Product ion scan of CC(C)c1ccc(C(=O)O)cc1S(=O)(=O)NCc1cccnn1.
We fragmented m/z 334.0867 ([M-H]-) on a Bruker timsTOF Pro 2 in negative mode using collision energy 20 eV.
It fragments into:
| ProductMz | RelativeIntensity |
| ----- | ----- |
| 78.974 | 2 |
| 79.982 | 4 |
| 172.019 | 21 |
| 198.128 | 3 |
| 227.039 | 44 |
| 231.021 | 3 |
| 249.071 | 7 |
| 260.075 | 17 |
| 262.091 | 92 |
| 290.097 | 34 |
| 334.087 | 100 |
